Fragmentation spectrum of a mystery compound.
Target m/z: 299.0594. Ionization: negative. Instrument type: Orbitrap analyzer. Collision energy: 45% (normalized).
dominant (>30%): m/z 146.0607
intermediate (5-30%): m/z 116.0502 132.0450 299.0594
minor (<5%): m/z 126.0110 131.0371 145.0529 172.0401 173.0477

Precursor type [M-H]-; M(neutral) = 299.0594 + 1.0073 = 300.0667 Da.
Of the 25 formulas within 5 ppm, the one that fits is C16H13ClN2O2 (+0.4 ppm, RDBE 11).
Interpreting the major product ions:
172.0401 C10H6NO2-, loss of C6H6ClN
146.0607 C9H8NO-, loss of C7H4ClNO
132.0450 C8H6NO-, loss of C8H6ClNO
116.0502 C8H6N-, loss of C8H6ClNO2
Taken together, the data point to N-(4-chlorophenyl)-2-(7-methyl-1,2-benzisoxazol-3-yl)acetamide (C16H13ClN2O2; Cc1cccc2c(CC(=O)Nc3ccc(Cl)cc3)noc12).
